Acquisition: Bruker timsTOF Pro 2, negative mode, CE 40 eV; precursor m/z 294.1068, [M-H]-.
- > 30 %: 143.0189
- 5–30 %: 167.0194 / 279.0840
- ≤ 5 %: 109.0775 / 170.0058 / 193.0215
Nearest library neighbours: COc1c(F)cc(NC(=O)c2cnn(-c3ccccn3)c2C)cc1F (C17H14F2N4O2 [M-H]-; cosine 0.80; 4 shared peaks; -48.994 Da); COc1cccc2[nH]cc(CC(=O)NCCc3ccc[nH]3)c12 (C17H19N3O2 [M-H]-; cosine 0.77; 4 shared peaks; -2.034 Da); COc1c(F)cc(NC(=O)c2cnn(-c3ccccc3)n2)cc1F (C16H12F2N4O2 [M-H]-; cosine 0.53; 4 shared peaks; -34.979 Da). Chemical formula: C14H15F2N3O2. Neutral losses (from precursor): CH3 (a methyl radical) to 279.0840. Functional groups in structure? amide; methoxy; benzene ring; pyrazole; aryl fluoride. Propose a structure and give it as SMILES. COc1c(F)cc(NC(=O)c2cc(C(C)C)[nH]n2)cc1F.
